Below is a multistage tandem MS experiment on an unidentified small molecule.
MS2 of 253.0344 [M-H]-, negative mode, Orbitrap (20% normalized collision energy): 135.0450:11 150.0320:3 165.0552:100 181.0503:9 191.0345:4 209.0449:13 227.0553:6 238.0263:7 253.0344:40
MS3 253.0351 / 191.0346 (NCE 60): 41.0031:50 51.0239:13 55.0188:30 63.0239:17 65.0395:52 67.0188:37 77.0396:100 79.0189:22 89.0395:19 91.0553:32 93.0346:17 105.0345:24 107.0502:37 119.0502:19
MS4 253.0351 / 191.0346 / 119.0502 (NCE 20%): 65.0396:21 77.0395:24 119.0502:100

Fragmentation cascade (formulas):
C11H9O7-, minus CH2O3 gives C10H7O4-, minus C2O3 gives C8H7O-
Formula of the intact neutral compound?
C11H10O7
Structure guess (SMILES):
COc1c(C)c(O)c(C(=O)O)c2c1C(=O)OC2O
State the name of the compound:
(+/-)-strobide B
